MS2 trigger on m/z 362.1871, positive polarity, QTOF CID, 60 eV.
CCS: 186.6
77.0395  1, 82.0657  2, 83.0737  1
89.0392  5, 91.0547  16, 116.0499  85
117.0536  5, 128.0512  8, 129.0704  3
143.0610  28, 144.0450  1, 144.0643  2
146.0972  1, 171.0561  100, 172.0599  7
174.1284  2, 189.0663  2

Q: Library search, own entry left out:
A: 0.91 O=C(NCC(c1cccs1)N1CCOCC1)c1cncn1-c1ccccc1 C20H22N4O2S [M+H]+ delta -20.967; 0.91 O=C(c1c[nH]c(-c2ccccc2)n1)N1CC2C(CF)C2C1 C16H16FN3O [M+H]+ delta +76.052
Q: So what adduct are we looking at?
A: [M+H]+
Q: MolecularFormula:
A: C22H23N3O2
Q: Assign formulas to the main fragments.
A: 171.0561 C10H7N2O+, 143.0610 C9H7N2+, 91.0547 C7H7+
Q: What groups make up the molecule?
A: amide; alcohol; benzene ring; piperidine; imidazole
Q: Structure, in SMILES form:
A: O=C(c1c[nH]c(-c2ccccc2)n1)N1CCCC(CO)(c2ccccc2)C1
Q: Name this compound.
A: [3-phenyl-1-(2-phenyl-1H-imidazole-4-carbonyl)piperidin-3-yl]methanol
